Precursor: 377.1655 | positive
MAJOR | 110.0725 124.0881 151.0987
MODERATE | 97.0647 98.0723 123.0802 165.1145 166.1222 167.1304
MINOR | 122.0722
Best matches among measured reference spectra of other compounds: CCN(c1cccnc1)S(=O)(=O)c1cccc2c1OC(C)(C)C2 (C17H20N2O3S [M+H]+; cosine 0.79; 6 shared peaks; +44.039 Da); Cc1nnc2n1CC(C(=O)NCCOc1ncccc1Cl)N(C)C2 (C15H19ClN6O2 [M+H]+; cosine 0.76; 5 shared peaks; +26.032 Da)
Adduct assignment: [M+H]+
Candidate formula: C18H24N4O3S
Top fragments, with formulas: 167.1304 C8H15N4+, 165.1145 C8H13N4+, 151.0987 C7H11N4+, 124.0881 C6H10N3+, 110.0725 C5H8N3+, 98.0723 C4H8N3+
Annotation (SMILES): Cc1cc(N2CCN(S(=O)(=O)c3cccc4c3OC(C)(C)C4)CC2)n[nH]1
Instrument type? Bruker timsTOF Pro 2
Collision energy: 40 eV
Collision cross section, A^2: 185.9
